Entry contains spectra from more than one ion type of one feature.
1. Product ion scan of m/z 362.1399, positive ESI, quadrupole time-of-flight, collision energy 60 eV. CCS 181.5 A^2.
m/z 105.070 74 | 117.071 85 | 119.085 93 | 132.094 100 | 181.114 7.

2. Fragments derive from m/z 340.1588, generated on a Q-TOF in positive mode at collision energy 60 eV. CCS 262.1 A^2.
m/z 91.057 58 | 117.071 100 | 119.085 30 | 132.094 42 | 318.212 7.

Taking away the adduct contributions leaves 339.1507 from 362.1399 as [M+Na]+; 339.1515 from 340.1588 as [M+H]+.
{"formula": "C17H25NO4S", "fragments": "from the [M+H]+ precursor, 132.094 C10H12+; 119.085 C9H11+; 117.071 C9H9+", "smiles": "CC(C)(C)c1ccc(COC(=O)CN2CCS(=O)(=O)CC2)cc1"}
